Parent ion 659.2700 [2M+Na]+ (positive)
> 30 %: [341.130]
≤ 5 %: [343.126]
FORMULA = C17H22N2O2S
INSTRUMENT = Bruker timsTOF Pro 2
COLLISION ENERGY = 40 eV
CCS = 250.3
